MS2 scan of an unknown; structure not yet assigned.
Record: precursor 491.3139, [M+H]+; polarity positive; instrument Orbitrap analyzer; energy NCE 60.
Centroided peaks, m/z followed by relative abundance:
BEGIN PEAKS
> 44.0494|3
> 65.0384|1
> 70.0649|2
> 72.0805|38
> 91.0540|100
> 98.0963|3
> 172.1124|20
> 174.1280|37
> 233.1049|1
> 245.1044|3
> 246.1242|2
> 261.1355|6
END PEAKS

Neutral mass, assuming [M+H]+: 491.3139 - 1.0073 = 490.3066 Da.
Exam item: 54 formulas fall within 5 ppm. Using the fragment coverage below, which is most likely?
C25H39FN6O3 -0.3 ppm, 100%
C26H43N4O3P -1.3 ppm, 100%
C27H43ClN4O2 -1.7 ppm, 100%
C28H38N6O2 +2.0 ppm, 100%
Tie-break: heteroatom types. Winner C28H38N6O2 (+2.0 ppm, RDBE 13); runner-up C25H39FN6O3 needs more element kinds.
Subformula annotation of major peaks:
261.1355 C13H17N4O2+, loss of C15H22N2
174.1280 C12H16N+, loss of C16H23N5O2
172.1124 C12H14N+, loss of C16H25N5O2
91.0540 C7H7+, loss of C21H32N6O2; benzyl/tropylium
72.0805 C4H10N+, loss of C24H29N5O2
44.0494 C2H6N+, loss of C26H33N5O2
These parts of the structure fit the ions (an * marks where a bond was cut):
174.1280 *C1CCN(Cc2ccccc2)CC1
172.1124 *C1CCN(Cc2ccccc2)CC1
91.0540 *Cc1ccccc1
Record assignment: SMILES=COc1cc2nc(N3CCCN(C)CC3)nc(NC3CCN(Cc4ccccc4)CC3)c2cc1OC; formula=C28H38N6O2
